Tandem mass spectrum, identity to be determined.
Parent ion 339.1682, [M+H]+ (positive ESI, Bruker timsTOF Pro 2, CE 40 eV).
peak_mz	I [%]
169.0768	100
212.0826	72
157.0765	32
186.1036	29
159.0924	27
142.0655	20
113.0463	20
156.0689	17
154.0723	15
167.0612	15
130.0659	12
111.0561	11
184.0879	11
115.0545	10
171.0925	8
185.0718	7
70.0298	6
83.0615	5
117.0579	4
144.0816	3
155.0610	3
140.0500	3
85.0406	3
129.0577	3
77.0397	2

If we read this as [M+H]+, the neutral should be 339.1682 - 1.0073 = 338.1609 Da.
Formula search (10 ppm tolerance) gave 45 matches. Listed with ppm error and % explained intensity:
C16H18N8O +1.7 ppm, 93%
C13H19FN8O2 -1.7 ppm, 77%
C14H23N6O2P -3.2 ppm, 73%
C20H22N2O3 -6.3 ppm, 63%
C13H22N8OS -8.3 ppm, 73%
The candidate C16H18N8O wins on explained fragment intensity; error +1.7 ppm, RDBE 12.
Here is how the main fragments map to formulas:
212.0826 C12H10N3O+, loss of C4H9N5
186.1036 C11H12N3+, loss of C5H7N5O
169.0768 C11H9N2+, loss of C5H10N6O
167.0612 C11H7N2+, loss of C5H12N6O
159.0924 C10H11N2+, loss of C6H8N6O
157.0765 C10H9N2+, loss of C6H10N6O
156.0689 C10H8N2+, loss of C6H11N6O
154.0723 C5H8N5O+, loss of C11H11N3
142.0655 C10H8N+, loss of C6H11N7O
Observed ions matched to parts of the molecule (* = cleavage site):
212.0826 *C(=O)N1Cc2cnn(-c3ccccc3)c2C1
186.1036 *N1Cc2cnn(-c3ccccc3)c2C1
169.0768 *Cc1cnn(-c2ccccc2)c1C*
167.0612 *Cc1cnn(-c2ccccc2)c1C*
It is N-[1-(1-methyl-1H-1,2,3,4-tetrazol-5-yl)ethyl]-1-phenyl-1H,4H,5H,6H-pyrrolo[3,4-c]pyrazole-5-carboxamide, C16H18N8O; SMILES string n1(C)nnnc1C(C)NC(=O)N1Cc2cnn(-c3ccccc3)c2C1.
